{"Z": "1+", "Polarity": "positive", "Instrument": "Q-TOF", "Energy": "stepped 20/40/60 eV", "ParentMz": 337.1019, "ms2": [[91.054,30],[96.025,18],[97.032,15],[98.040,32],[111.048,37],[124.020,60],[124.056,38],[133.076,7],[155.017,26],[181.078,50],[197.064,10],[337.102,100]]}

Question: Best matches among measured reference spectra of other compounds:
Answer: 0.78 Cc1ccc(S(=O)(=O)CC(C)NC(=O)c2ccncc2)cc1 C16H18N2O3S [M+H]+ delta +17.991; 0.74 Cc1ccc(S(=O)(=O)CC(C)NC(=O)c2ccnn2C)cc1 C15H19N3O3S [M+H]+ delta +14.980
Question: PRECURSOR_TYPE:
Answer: [M+H]+
Question: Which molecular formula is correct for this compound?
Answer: C16H17FN2O3S
Question: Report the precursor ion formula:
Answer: C16H18FN2O3S+
Question: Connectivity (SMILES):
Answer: Cc1ccc(S(=O)(=O)CC(C)NC(=O)c2ccncc2F)cc1
Question: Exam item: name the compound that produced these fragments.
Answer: 3-fluoro-N-[1-(4-methylbenzenesulfonyl)propan-2-yl]pyridine-4-carboxamide
